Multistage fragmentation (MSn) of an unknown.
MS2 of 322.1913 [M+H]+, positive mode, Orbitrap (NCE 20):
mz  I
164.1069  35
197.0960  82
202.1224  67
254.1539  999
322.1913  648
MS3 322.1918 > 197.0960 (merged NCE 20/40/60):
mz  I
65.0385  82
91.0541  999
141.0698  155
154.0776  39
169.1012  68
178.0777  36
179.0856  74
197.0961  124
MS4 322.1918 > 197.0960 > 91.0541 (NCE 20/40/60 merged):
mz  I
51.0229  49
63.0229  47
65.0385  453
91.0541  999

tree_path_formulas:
C20H24N3O+ -(C6H11N3)-> C14H13O+ -(C7H6O)-> C7H7+
Formula: C20H23N3O
Smiles: c1ccc(COc2cccc(CNCCCn3ccnc3)c2)cc1
